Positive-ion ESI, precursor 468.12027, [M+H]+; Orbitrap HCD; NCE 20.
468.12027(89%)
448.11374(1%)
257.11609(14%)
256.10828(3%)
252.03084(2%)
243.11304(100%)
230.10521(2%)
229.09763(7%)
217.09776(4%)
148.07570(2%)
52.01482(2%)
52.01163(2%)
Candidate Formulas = C16H23F5NO7P (-0.5 ppm), C21H20F3N3O4S (+0.7 ppm), C14H24Cl2N9O3P (+2.8 ppm); 171 CHNOPSFCl formulas within 5 ppm
Formula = C21H20F3N3O4S
Smiles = CCOc1ccc(-c2ccc(=O)n(CCNS(=O)(=O)c3ccccc3C(F)(F)F)n2)cc1
